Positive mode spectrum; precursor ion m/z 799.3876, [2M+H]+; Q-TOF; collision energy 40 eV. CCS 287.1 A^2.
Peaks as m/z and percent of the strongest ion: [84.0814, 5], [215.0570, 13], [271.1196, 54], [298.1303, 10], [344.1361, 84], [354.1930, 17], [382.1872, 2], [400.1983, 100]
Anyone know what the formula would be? C20H25N5O4. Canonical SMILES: C1CCC(C(=O)O)N(C(=O)c2cccc(NC(=O)c3ncn(C(C)(C)C)n3)c2)C1.
